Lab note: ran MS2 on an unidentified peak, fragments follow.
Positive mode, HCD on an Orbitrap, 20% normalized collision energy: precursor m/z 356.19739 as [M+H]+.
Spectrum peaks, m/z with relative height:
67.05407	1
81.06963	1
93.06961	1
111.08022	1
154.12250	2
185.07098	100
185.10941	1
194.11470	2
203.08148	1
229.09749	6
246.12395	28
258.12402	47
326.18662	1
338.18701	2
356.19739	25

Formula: C20H25N3O3
Smiles: Cc1cc(C(=O)N2CCOC3(CCOCC3)CC2)ccc1-n1cccn1
